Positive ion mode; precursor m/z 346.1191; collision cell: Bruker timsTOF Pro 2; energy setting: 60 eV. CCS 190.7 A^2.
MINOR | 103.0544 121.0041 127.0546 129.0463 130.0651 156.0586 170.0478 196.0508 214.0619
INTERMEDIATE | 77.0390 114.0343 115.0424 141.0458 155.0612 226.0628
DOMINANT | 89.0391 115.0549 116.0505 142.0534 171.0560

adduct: [M+H]+
formula: C20H15N3O3
smiles: O=C(O)c1cc(C(=O)NCC#Cc2ccccc2)n(-c2ccccc2)n1
